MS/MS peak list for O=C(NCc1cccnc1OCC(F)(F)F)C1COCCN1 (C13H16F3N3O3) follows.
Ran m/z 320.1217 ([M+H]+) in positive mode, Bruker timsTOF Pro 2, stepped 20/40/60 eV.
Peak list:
x=86.0607; h=100
x=92.0500; h=10
x=162.0536; h=3
x=190.0483; h=46
x=207.0745; h=40
x=275.1005; h=2
x=320.1222; h=37
